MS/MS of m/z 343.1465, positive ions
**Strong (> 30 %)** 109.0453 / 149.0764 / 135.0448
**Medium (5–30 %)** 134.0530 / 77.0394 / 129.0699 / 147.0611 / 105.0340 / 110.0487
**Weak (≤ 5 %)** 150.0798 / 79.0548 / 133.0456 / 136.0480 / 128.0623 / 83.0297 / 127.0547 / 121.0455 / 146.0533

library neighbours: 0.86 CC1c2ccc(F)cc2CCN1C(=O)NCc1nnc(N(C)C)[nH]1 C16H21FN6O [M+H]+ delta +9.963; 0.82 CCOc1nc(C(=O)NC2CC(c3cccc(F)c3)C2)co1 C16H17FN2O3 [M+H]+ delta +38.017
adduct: [M+H]+
neutral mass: 342.1380
formula: C19H19FN2O3
fragments: 149.0764 C10H10F+, 147.0611 C10H8F+, 134.0530 C9H7F+, 133.0456 C9H6F+, 129.0699 C10H9+, 128.0623 C10H8+, 109.0453 C7H6F+, 105.0340 C7H5O+
smiles: O=C(NCc1ccc2c(c1)OCO2)NC1CCCc2cc(F)ccc21
instrument: Bruker timsTOF Pro 2
collision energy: 60 eV
